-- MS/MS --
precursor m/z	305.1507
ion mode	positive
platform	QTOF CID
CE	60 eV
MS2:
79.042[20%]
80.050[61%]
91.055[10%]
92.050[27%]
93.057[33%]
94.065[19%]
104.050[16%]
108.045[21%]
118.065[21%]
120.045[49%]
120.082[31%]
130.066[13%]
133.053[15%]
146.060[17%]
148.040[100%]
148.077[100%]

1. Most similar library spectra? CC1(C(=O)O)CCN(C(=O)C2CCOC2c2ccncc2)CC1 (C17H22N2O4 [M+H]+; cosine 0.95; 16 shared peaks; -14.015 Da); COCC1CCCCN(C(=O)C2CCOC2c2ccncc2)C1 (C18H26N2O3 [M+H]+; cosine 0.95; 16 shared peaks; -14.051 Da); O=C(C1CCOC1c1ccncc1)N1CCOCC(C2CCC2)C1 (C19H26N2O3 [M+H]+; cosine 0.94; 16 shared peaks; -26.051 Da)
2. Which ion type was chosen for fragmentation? [M+H]+
3. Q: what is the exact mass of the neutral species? 304.1423
4. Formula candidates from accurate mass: C9H17F5N6 (-0.2 ppm), C16H20N2O4 (+3.7 ppm), C9H17FN8O3 (+8.7 ppm); 31 CHNOPSFCl formulas within 10 ppm
5. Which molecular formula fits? C16H20N2O4
6. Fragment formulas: 148.077 C9H10NO+, 148.040 C8H6NO2+, 120.045 C7H6NO+, 93.057 C6H7N+, 80.050 C5H6N+
7. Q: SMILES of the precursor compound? O=C(NCC1(C(=O)O)CCC1)C1CCOC1c1ccncc1
8. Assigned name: rac-1-({[(2R,3R)-2-(pyridin-4-yl)oxolan-3-yl]formamido}methyl)cyclobutane-1-carboxylic acid
